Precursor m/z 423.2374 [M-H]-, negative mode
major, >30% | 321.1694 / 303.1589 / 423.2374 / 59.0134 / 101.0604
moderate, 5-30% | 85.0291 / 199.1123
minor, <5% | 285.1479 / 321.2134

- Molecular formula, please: C23H36O7
- Diagnostic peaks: 59.0134 = acetate or sugar cross-ring ion
- Can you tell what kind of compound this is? Organic acids and derivatives > Hydroxy acids and derivatives > Medium-chain hydroxy acids and derivatives
- Functional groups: carboxylic acid, ester, alcohol
- Putative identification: pravastatin
- Which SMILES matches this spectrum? CCC(C)C(=O)OC1CC(O)C=C2C=CC(C)C(CCC(O)CC(O)CC(=O)O)C21
- Top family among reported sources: Trichocomaceae
- Instrument: Orbitrap ID-X
- Which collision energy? NCE 20%
